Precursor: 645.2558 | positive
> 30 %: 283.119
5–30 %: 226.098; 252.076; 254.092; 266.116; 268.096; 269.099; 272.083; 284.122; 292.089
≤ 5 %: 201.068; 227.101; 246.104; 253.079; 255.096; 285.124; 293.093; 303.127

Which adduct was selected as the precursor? [2M+H]+
Anyone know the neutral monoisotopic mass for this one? 322.1241
Molecular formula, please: C15H16F2N4O2
Determine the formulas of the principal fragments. 292.089 C14H12F2N3O2+; 283.119 C15H15N4O2+; 272.083 C14H11FN3O2+; 254.092 C14H12N3O2+; 252.076 C14H10N3O2+
Translate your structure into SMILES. CNC(=O)c1ccc(C)c(NC(=O)c2cn(C)nc2C(F)F)c1
Name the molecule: 3-(difluoromethyl)-1-methyl-N-[2-methyl-5-(methylcarbamoyl)phenyl]-1H-pyrazole-4-carboxamide
Instrument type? Bruker timsTOF Pro 2
Energy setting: 60 eV
Collision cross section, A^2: 235.8
